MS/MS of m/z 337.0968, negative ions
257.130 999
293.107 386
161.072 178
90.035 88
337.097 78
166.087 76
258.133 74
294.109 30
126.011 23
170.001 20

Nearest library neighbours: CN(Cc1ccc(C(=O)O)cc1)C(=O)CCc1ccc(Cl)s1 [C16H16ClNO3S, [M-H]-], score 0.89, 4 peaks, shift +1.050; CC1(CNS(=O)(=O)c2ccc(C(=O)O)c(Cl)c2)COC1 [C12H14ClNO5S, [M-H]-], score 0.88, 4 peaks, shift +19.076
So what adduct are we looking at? [M-H]-
Give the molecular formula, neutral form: C16H19ClN2O4
Formula, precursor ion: C16H18ClN2O4-
Determine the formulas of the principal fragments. 293.107 C15H18ClN2O2-, 257.130 C15H17N2O2-, 161.072 C9H9N2O-
Sum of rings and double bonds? 8
Identify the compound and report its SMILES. CC(NC(=O)C1CCCC1)C(=O)Nc1ccc(Cl)c(C(=O)O)c1
Name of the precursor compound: 2-chloro-5-[2-(cyclopentylformamido)propanamido]benzoic acid
MS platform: Bruker timsTOF Pro 2
Which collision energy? stepped 20/40/60 eV
Collision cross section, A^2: 186.2
